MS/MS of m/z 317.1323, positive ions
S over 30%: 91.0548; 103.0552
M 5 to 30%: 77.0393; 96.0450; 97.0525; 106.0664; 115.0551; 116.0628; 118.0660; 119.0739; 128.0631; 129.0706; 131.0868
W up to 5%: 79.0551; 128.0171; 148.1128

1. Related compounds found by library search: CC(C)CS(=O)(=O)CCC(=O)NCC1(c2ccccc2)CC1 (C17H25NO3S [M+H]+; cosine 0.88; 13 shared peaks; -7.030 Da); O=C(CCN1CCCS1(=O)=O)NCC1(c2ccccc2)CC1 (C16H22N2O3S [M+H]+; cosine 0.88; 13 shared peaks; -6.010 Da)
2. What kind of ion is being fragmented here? [M+H]+
3. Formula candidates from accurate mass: C17H20N2O2S (+1.5 ppm), C12H21ClN6S (+4.2 ppm), C10H25N2O5PS (+9.0 ppm), C14H24N2O2S2 (-9.2 ppm); 52 CHNOPSFCl formulas within 10 ppm
4. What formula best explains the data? C17H20N2O2S
5. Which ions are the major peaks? 131.0868 C10H11+, 129.0706 C10H9+, 119.0739 C8H9N+, 116.0628 C9H8+, 115.0551 C9H7+, 103.0552 C8H7+, 96.0450 C5H6NO+, 91.0548 C7H7+
6. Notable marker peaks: 77.0393 = phenyl
7. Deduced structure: Cc1cc(CSCC(=O)NCC2(c3ccccc3)CC2)on1
8. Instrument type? Bruker timsTOF Pro 2
9. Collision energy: 60 eV
10. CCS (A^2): 172.1
